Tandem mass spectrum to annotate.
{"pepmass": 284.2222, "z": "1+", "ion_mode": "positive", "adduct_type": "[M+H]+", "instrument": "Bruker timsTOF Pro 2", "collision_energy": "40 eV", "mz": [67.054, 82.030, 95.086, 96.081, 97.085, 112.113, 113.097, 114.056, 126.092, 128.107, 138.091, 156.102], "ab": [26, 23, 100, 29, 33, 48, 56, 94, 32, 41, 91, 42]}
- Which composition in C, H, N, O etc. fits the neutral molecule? C16H29NO3
- Structure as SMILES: CC1C(CO)CCCN1C(=O)C1CC(C)(C)OC1(C)C
